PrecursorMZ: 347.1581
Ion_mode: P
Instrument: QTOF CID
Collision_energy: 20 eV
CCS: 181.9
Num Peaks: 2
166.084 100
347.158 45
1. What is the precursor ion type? [M+H]+
2. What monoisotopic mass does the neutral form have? 346.1504
3. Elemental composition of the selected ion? C16H22F3N2O3+
4. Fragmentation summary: 166.084 C7H11F3N+
5. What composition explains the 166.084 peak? C7H11F3N+
6. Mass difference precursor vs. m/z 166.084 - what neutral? C9H11NO3
7. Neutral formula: C16H21F3N2O3
8. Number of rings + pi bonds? 6
9. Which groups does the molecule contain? amide, methoxy, tertiary amine, benzene ring, piperidine, trifluoromethyl
10. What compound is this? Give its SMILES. COc1cc(NC(=O)CN2CCCC(C(F)(F)F)C2)cc(OC)c1
